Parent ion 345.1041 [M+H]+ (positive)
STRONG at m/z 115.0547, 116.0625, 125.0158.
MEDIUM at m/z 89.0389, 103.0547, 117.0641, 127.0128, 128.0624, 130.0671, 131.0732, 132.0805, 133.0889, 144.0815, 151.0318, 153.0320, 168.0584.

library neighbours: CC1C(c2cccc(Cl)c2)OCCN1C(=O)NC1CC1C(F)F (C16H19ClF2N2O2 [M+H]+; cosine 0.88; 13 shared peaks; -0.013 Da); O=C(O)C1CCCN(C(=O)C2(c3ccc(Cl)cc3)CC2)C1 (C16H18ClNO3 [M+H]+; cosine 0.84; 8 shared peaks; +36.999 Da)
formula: C15H21ClN2O3S
precursor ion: C15H22ClN2O3S+
diagnostic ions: 125.0158 = chlorobenzyl
rdbe: 6
groups: amide, sulfonamide, benzene ring, aryl chloride
smiles: N(C(=O)CS(=O)(=O)N(CC)CC)C1CC1c1cccc(Cl)c1
name: N-[2-(3-chlorophenyl)cyclopropyl]-2-(diethylsulfamoyl)acetamide
instrument: Bruker timsTOF Pro 2
collision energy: 60 eV
ccs: 176.0
